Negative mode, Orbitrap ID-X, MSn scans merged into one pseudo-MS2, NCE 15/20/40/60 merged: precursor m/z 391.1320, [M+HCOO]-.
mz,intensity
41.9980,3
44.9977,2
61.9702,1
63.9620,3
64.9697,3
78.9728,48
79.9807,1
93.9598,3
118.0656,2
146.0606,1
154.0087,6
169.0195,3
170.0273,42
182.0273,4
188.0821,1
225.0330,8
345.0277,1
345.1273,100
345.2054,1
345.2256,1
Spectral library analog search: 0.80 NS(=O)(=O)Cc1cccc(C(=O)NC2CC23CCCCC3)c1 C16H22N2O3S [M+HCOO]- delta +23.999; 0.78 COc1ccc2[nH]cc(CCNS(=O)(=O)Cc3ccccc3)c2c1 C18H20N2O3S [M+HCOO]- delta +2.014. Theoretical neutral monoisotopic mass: 346.1351. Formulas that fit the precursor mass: C9H21F2N6O4P (+2.3 ppm), C15H24Cl2N4O (+3.1 ppm), C10H18N8O6 (-3.3 ppm), C18H22N2O3S (-3.8 ppm); 38 CHNOPSFCl formulas within 5 ppm. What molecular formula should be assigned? C18H22N2O3S. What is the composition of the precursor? C19H23N2O5S-. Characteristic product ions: 41.9980 = cyanate. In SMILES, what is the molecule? CCC(C(=O)NCCc1ccc(S(N)(=O)=O)cc1)c1ccccc1.
